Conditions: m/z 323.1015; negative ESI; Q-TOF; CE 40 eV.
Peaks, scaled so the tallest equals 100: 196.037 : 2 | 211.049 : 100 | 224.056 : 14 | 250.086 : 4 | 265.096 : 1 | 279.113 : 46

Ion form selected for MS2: [M-H]-
Anyone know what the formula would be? C16H15F3N2O2
Give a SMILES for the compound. CC1(C(=O)O)CCN(c2ccnc3cc(C(F)(F)F)ccc23)C1
